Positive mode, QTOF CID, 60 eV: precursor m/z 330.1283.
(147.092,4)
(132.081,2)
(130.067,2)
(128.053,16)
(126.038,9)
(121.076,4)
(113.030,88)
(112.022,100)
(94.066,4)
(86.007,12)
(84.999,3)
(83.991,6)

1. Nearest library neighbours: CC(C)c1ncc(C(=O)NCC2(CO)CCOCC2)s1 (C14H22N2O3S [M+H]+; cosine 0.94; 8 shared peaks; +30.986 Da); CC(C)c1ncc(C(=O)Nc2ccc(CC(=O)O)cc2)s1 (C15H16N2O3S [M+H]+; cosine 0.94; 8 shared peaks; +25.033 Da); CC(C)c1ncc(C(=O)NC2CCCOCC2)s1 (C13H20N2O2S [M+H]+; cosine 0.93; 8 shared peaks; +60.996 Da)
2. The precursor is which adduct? [M+H]+
3. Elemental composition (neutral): C17H19N3O2S
4. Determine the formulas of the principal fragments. 147.092 C9H11N2+; 128.053 C6H10NS+; 126.038 C6H8NS+; 121.076 C7H9N2+; 113.030 C5H7NS+; 112.022 C5H6NS+; 86.007 C3H4NS+; 83.991 C3H2NS+
5. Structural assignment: c12cc(NC(=O)c3cnc(C(C)C)s3)ccc1NC(=O)CCC2
